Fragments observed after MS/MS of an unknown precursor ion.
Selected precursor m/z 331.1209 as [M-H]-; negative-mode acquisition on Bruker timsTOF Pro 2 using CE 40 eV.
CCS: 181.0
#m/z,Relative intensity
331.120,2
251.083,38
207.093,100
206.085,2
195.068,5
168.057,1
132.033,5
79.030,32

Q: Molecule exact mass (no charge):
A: 332.1273
Q: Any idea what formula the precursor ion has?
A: C19H15N4O2-
Q: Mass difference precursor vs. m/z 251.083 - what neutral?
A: C4H4N2
Q: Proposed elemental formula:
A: C19H16N4O2
Q: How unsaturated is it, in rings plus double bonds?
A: 14
Q: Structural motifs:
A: amide; benzene ring
Q: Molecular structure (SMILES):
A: Cc1ccc(C(=O)Nc2ccccc2NC(=O)c2ccnnc2)cc1
Q: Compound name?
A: N-[2-(4-methylbenzamido)phenyl]pyridazine-4-carboxamide
